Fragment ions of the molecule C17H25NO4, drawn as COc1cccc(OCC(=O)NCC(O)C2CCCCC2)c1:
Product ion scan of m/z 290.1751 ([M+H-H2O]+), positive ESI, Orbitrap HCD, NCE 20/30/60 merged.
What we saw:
42.0337 10
55.0540 13
67.0539 100
81.0696 13
109.0644 16
109.1009 59
125.0594 36
137.0594 50
165.0545 33
182.0811 47
194.0811 30
290.1751 61
